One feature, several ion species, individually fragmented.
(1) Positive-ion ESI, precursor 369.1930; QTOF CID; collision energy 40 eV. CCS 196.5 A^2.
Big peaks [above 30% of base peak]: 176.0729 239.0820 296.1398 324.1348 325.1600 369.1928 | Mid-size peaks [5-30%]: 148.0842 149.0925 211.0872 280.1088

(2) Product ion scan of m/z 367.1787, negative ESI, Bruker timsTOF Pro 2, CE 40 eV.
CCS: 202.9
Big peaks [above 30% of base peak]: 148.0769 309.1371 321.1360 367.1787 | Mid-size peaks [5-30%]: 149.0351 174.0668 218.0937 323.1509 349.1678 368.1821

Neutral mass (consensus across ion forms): 368.1857 from 369.1930 as [M+H]+; 368.1860 from 367.1787 as [M-H]-
Formula: C20H24N4O3
Fragments: from the [M+H]+ precursor, 324.1348 C18H18N3O3+, 296.1398 C17H18N3O2+, 239.0820 C14H11N2O2+, 211.0872 C13H11N2O+, 176.0729 C10H10NO2+
Smiles: Cc1nc(N2CCOCC2)ccc1NC(=O)c1cccc(C(=O)N(C)C)c1
